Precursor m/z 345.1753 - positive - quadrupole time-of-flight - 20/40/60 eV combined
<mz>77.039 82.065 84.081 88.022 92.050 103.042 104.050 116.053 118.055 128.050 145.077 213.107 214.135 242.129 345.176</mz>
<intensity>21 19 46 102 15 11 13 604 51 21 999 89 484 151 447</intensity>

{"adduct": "[M+H]+", "formula": "C18H24N4OS", "smiles": "Cn1c(CN2CCCC2C(=O)N2CCSCC2)nc2ccccc21"}
